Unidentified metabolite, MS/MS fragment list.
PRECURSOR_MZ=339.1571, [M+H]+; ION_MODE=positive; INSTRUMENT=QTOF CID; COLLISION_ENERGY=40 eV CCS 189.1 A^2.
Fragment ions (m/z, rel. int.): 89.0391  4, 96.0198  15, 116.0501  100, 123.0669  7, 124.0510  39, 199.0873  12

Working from [M+H]+: M = 339.1571 - 1.0073 = 338.1498 Da.
Mass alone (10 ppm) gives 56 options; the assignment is C17H18N6O2, error +2.1 ppm, RDBE 12.
Diagnostic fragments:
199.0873 C12H11N2O+, loss of C5H8N4O
124.0510 C5H6N3O+, loss of C12H13N3O
123.0669 C5H7N4+, loss of C12H12N2O2
116.0501 C8H6N+, loss of C9H13N5O2
96.0198 C3H2N3O+, loss of C14H17N3O
89.0391 C7H5+, loss of C10H14N6O2
Substructure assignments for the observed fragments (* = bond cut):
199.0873 *C1CCN(Cc2ccc(C#N)cc2)C1=O
124.0510 *C(=O)c1cnn(CC)n1
116.0501 *Cc1ccc(C#N)cc1
96.0198 *C(=O)c1cnn(*)n1
Final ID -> CCn1ncc(C(=O)NC2CCN(Cc3ccc(C#N)cc3)C2=O)n1 | C17H18N6O2
